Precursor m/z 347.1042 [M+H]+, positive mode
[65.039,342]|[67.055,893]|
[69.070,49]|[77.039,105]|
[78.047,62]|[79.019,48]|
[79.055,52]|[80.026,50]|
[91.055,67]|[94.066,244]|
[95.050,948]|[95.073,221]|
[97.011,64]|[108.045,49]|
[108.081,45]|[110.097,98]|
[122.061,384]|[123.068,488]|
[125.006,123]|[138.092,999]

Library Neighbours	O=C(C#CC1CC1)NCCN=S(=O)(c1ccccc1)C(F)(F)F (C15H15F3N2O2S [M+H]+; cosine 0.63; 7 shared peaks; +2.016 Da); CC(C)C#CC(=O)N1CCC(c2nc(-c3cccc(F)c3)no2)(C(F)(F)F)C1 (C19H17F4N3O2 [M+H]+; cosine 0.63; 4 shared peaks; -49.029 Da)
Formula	C15H17F3N2O2S
Fragments	138.092 C8H12NO+; 123.068 C7H9NO+; 122.061 C7H8NO+; 95.050 C6H7O+; 67.055 C5H7+
Diagnostic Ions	77.039 = phenyl
Smiles	CC(C)C#CC(=O)NCCN=S(=O)(c1ccccc1)C(F)(F)F
Instrument	Bruker timsTOF Pro 2
Collision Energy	60 eV
Ccs	177.8
